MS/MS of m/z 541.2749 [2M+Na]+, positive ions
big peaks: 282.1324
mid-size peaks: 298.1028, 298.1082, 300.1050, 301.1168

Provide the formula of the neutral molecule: C13H17N5O. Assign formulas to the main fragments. 282.1324 C13H17N5NaO+. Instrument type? Bruker timsTOF Pro 2. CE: 20 eV. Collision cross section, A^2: 226.7.
